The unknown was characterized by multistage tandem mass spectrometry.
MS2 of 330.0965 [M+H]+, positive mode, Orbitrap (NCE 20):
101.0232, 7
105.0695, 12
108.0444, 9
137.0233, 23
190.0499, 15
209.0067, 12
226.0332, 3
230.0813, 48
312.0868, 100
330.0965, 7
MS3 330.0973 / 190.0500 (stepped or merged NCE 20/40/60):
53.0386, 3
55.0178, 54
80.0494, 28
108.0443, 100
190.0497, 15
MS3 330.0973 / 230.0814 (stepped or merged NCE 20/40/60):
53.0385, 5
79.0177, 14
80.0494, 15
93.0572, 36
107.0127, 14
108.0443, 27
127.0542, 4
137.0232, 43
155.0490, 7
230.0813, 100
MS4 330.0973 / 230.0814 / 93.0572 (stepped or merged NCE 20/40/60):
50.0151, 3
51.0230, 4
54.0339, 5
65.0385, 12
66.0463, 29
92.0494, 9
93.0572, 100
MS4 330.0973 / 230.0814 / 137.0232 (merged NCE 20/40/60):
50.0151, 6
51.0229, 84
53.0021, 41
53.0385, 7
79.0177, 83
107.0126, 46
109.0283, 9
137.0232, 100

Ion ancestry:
C17H16NO6+, minus C7H8O3 gives C10H8NO3+
C17H16NO6+, minus C4H4O3 gives C13H12NO3+, minus C7H5O3 gives C6H7N+
C17H16NO6+, minus C4H4O3 gives C13H12NO3+, minus C6H7N gives C7H5O3+
Suggest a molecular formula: C17H15NO6
Proposed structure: O=C(O)CCC(=O)Nc1ccc(Oc2ccc3c(c2)OCO3)cc1
